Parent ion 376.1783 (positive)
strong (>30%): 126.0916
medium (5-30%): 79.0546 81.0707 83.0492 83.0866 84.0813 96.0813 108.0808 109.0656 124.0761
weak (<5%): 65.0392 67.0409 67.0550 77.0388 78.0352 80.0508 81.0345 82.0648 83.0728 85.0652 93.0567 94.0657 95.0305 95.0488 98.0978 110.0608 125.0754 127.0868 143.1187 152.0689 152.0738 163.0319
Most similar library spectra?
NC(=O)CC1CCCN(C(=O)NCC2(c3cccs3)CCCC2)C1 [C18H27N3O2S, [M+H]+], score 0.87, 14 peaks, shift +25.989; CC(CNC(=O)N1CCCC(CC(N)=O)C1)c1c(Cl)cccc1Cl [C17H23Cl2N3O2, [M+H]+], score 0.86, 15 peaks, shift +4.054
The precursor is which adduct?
[M+H]+
What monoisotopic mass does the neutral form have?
375.1707
MolecularFormula:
C18H22FN5O3
Which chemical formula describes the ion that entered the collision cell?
C18H23FN5O3+
Loss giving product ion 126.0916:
C11H11FN4O2
Characteristic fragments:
84.0813 = tetrahydropyridinium (piperidine type)
Identify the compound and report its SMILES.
C1CCN(C(=O)NC(C)c2nc(-c3cccc(F)c3)no2)CC1CC(N)=O
Instrument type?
Bruker timsTOF Pro 2
Energy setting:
60 eV
Collision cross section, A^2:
188.7
